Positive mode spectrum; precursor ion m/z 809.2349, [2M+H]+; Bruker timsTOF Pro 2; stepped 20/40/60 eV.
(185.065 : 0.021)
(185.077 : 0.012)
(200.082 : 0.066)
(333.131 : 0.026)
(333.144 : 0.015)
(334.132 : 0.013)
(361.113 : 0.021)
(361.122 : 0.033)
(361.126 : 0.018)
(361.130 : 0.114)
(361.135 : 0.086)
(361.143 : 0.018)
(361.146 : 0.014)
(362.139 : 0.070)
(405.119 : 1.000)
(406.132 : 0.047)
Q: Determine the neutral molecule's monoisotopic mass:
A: 404.1121
Q: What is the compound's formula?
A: C21H16N4O5
Q: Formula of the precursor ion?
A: C42H33N8O10+
Q: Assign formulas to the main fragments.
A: 361.130 C20H17N4O3+
Q: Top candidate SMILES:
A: c1ccc2c(c1)-c1nc(=O)c(-c3ccc(OC)cc3)nn1C1(C(=O)O)CCC(=O)N21
